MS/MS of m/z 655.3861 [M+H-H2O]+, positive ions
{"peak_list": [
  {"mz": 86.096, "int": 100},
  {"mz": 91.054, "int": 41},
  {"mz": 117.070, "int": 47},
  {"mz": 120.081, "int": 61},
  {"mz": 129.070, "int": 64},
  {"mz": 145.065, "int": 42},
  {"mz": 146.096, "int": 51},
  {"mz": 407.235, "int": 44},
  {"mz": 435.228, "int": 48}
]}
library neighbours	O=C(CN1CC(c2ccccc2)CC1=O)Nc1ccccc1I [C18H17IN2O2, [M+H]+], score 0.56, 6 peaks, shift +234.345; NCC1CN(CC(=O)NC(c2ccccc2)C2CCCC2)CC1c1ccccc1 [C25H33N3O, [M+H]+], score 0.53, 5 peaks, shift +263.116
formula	C39H52N4O6
fragments	435.228 C26H31N2O4+; 146.096 C10H12N+; 129.070 C10H9+; 120.081 C8H10N+; 86.096 C5H12N+
rdbe	16
smiles	CC(C)CC(NC(=O)C(Cc1ccccc1)CC(O)C(Cc1ccccc1)NC(=O)OC(C)(C)C)C(=O)NC(Cc1ccccc1)C(N)=O
instrument	Orbitrap ID-X
collision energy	NCE 15/20/60 merged
